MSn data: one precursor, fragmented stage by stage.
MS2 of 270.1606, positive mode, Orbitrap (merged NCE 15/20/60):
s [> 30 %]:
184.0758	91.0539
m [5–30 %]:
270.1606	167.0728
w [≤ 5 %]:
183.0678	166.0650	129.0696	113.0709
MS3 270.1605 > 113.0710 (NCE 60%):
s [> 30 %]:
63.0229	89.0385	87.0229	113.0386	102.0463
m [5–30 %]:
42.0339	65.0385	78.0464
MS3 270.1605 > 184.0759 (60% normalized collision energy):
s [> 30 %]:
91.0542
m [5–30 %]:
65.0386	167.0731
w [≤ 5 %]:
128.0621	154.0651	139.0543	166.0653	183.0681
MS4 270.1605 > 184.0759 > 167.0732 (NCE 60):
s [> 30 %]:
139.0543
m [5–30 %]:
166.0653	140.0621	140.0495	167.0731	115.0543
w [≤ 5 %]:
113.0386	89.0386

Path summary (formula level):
C16H20N3O+ -(C11H11N)-> C5H9N2O+
C16H20N3O+ -(C4H10N2)-> C12H10NO+ -(HO)-> C12H9N+
ADDUCT: [M+H]+
FORMULA: C16H19N3O
SMILES: O=C(c1cccn1Cc1ccccc1)N1CCNCC1
